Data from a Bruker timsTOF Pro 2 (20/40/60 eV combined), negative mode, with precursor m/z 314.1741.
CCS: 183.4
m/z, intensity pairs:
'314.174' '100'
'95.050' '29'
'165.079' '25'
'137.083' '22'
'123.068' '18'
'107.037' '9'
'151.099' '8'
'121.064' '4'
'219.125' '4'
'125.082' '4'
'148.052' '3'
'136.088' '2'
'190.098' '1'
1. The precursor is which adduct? [M-H]-
2. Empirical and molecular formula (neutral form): C15H21N7O
3. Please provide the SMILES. Cc1nnc2n1CC(C(=O)Nc1ccc(N(C)C)nc1)N(C)C2
